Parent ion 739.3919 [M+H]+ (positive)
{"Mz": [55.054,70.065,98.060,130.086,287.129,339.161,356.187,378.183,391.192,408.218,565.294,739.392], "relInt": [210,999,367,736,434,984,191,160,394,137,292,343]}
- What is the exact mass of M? 738.3853
- Neutral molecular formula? C40H50N8O6
- Assign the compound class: Organic acids and derivatives > Carboxylic acids and derivatives > Amino acids, peptides, and analogues
- Write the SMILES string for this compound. COC(=O)NC(C(=O)N1CCCC1c1ncc(-c2ccc(-c3ccc(-c4cnc(C5CCCN5C(=O)C(NC(=O)OC)C(C)C)[nH]4)cc3)cc2)[nH]1)C(C)C
- Assigned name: Daclatasvir
- Instrument: Orbitrap ID-X
- CE: NCE 20/45/60 merged
